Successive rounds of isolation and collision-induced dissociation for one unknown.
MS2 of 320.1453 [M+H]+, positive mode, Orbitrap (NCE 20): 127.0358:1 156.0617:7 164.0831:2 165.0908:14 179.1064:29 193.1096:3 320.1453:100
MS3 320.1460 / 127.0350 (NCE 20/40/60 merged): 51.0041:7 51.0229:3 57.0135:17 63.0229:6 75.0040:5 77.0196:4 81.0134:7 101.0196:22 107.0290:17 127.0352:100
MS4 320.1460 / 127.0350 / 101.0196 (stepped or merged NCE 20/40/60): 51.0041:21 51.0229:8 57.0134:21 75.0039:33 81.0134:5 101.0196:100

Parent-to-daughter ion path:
C18H20F2NO2+, minus C11H15NO2 gives C7H5F2+, minus C2H2 gives C5H3F2+
Q: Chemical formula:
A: C18H19F2NO2
Q: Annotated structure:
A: c1c2c(cc(OC)c1OC)CN(Cc1cc(F)cc(F)c1)CC2
